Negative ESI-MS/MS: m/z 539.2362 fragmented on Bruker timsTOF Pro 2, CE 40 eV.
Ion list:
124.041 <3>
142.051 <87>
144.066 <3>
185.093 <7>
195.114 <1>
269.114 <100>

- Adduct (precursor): [2M-H]-
- What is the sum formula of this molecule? C12H18N2O5
- Precursor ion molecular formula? C24H35N4O10-
- Fragment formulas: 269.114 C12H17N2O5-; 185.093 C8H13N2O3-; 142.051 C6H8NO3-
- Structure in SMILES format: C1COC(CC(=O)O)CN1C(=O)C1CC(=O)N(C)C1
